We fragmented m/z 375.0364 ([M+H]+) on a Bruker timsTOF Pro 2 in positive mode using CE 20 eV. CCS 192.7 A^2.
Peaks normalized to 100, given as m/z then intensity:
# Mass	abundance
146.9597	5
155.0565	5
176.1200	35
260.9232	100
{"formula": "C14H19BrN2O3S", "smiles": "CNC1CCCN(C(=O)c2cc(S(C)(=O)=O)ccc2Br)C1"}
